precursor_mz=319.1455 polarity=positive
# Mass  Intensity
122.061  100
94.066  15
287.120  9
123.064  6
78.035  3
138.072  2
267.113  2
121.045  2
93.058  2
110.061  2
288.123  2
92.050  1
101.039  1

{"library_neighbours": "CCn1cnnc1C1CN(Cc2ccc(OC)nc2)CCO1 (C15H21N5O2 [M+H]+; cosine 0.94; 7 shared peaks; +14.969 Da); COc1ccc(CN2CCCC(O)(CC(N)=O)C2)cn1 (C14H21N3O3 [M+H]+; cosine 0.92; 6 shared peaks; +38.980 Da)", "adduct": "[M+H]+", "formula": "C17H19FN2O3", "smiles": "COC(C)(C(=O)NCc1ccc(C)[nH]c1=O)c1ccccc1F", "instrument": "Bruker timsTOF Pro 2", "collision_energy": "20/40/60 eV combined", "ccs": "172.5"}
